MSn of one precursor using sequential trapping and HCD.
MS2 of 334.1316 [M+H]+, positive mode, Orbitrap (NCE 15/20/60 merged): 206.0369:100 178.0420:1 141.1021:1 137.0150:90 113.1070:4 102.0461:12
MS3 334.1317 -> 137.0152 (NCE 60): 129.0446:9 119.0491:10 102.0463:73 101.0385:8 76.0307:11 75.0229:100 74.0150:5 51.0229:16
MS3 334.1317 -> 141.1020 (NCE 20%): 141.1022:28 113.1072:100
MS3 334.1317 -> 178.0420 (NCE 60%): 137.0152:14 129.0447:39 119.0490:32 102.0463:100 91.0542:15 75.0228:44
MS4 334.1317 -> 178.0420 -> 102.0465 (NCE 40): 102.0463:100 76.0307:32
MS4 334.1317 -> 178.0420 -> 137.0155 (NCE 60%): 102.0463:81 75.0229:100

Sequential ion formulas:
C17H21ClN3O2+ -(C10H8ClNO)-> C7H13N2O+
C17H21ClN3O2+ -(C7H12N2O2)-> C10H9ClN+ -(C2H3N)-> C8H6Cl+
formula: C17H20ClN3O2
smiles: Cc1nc(CN2CC(=O)N(C)C(C)C2)oc1-c1ccc(Cl)cc1
